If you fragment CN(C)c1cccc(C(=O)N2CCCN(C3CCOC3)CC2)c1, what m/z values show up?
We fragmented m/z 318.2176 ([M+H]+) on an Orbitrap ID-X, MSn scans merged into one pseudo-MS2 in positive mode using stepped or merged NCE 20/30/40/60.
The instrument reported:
42.034[19%] "C2H4N+"
77.038[18%] "C6H5+"
79.054[19%] "C6H7+"
91.054[13%] "C7H7+"
95.049[21%] "C6H7O+"
104.049[20%] "C7H6N+"
105.057[19%] "C7H7N+"
120.081[95%] "C8H10N+"
138.091[8%] "C8H12NO+"
148.076[100%] "C9H10NO+"
205.134[35%] "C12H17N2O+"
318.218[78%] "C18H28N3O2+"
